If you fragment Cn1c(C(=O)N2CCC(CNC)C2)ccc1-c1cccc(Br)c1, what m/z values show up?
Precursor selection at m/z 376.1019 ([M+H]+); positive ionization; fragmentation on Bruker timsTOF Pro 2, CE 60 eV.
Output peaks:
261.9873 | 35 <C12H9BrNO+>; 192.9656 | 100; 183.0690 | 6 <C12H9NO+>; 182.0610 | 4 <C12H8NO+>; 155.0732 | 11 <C11H9N+>; 154.0660 | 11 <C11H8N+>; 115.0540 | 4; 114.0468 | 6
